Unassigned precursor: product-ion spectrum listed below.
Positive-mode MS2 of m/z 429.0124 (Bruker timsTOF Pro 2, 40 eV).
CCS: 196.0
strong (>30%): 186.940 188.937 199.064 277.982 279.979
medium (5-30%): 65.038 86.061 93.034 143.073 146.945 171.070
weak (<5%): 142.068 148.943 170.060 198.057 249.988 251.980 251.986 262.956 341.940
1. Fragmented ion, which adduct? [M+H]+
2. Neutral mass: 428.0042
3. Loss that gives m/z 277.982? C4H9NO3S
4. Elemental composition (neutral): C16H17BrN2O5S
5. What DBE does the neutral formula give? 9
6. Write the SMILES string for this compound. Cc1cc(Br)oc1C(=O)Nc1ccc(S(=O)(=O)N2CCOCC2)cc1
